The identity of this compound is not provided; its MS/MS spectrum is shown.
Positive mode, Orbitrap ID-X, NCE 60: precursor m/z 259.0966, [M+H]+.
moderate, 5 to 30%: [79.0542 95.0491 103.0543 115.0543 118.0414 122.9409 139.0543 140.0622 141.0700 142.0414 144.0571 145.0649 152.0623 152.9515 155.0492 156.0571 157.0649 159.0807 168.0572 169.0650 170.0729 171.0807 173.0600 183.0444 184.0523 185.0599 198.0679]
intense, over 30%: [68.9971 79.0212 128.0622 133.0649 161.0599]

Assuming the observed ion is [M+H]+, M is 259.0966 - 1.0073 = 258.0893 Da.
Only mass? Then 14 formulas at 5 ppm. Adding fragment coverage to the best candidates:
C6H16FN4O4P 0.0 ppm, 64%
C15H14O4 +0.4 ppm, 88%
C9H15N4O3P +4.4 ppm, 87%
C15H14O4 accounts for the largest share of fragment intensity and is selected (+0.4 ppm, RDBE 9).
MS2 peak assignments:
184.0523 C12H8O2+, loss of C3H7O2
171.0807 C12H11O+, loss of C3H4O3
169.0650 C12H9O+, loss of C3H6O3
133.0649 C9H9O+, loss of C6H6O3
118.0414 C8H6O+, loss of C7H9O3
The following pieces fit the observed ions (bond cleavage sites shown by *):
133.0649 *C=Cc1ccc(OC)cc1
118.0414 *C=Cc1ccc(O*)cc1
So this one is Yangonin, C15H14O4, with SMILES COc1ccc(C=Cc2cc(OC)cc(=O)o2)cc1.
Compound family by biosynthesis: Shikimates and Phenylpropanoids > Styrylpyrones
